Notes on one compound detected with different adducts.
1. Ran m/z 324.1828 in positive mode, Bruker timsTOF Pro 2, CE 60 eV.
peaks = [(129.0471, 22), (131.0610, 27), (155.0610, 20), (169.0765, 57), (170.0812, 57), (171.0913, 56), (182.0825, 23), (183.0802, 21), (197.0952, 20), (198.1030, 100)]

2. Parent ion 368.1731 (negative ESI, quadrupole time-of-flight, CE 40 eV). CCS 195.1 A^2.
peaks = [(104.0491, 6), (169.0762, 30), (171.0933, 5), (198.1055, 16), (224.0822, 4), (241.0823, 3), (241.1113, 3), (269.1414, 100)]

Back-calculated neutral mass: 323.1755 from 324.1828 as [M+H]+, 323.1749 from 368.1731 as [M+HCOO]-.
Question: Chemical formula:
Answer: C18H21N5O
Question: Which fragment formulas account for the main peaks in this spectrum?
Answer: from the [M+H]+ precursor, 198.1030 C12H12N3+, 182.0825 C12H10N2+, 171.0913 C11H11N2+, 169.0765 C11H9N2+, 155.0610 C10H7N2+
Question: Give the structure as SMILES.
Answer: CCN(CCC#N)C(=O)CNc1ccc(-c2nccc(C)n2)cc1
